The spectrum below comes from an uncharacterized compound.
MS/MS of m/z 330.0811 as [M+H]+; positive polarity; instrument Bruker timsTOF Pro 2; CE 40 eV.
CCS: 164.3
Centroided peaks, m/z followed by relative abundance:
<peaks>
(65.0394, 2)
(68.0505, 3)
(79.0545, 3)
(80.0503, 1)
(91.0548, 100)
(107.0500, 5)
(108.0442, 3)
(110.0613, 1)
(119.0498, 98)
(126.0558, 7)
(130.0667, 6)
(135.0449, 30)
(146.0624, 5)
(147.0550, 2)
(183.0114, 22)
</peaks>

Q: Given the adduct [M+H]+, what is the neutral mass? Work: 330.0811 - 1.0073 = 329.0738 Da.
Within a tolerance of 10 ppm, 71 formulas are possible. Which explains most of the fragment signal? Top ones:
C12H10F3N5O3 +0.8 ppm, 100%
C14H16FNO5S +1.5 ppm, 99%
C10H15N7O2S2 +2.9 ppm, 100%
C9H12ClN9O3 -4.1 ppm, 100%
Candidates C14H16FNO5S and C12H10F3N5O3 share identical fragment coverage; final call C14H16FNO5S (+1.5 ppm, RDBE 7).
The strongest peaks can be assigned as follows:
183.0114 C8H7O3S+, loss of C6H10FNO2
130.0667 C6H9FNO+, loss of C8H8O4S
119.0498 C5H8FO2+, loss of C9H9NO3S
107.0500 C4H8FO2+, loss of C10H9NO3S
91.0548 C7H7+, loss of C7H10FNO5S; benzyl/tropylium
Each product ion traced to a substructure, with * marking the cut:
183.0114 *S(=O)(=O)c1cccc2c1OCC2
130.0667 *C(=O)C(F)C1CCN(*)C1
The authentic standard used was 2-[1-(2,3-dihydro-1-benzofuran-7-sulfonyl)pyrrolidin-3-yl]-2-fluoroacetic acid, C14H16FNO5S, SMILES O=C(O)C(F)C1CCN(S(=O)(=O)c2cccc3c2OCC3)C1.
Alternative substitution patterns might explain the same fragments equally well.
